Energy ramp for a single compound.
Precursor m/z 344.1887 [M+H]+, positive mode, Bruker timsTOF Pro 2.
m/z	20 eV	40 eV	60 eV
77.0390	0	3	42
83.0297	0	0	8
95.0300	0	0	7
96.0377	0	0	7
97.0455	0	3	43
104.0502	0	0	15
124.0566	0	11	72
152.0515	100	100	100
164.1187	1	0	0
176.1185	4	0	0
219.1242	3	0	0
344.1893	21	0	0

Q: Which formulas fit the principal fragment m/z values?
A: 152.0515 C8H7FNO+, 124.0566 C7H7FN+, 97.0455 C6H6F+, 77.0390 C6H5+
Q: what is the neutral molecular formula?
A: C18H22FN5O
Q: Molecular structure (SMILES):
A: C1CN(C(=O)c2ccc(NC)c(F)c2)CCC1n1ncc2c1CNC2
